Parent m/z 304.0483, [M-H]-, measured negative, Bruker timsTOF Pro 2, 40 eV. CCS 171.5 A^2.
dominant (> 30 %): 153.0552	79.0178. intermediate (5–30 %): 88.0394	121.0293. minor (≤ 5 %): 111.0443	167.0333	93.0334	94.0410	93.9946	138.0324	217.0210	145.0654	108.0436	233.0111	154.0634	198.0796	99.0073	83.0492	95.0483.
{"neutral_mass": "305.0569", "candidate_formulas": "C8H13ClN7O2P (-0.4 ppm), C13H9F2N5S (+3.0 ppm), C11H15NO7S (-4.4 ppm); 57 CHNOPSFCl formulas within 10 ppm", "formula": "C11H15NO7S", "fragments": "153.0552 C8H9O3-, 121.0293 C7H5O2-, 88.0394 C3H6NO2-", "smiles": "COC(=O)c1c(C)oc(C)c1S(=O)(=O)N(C)CC(=O)O"}
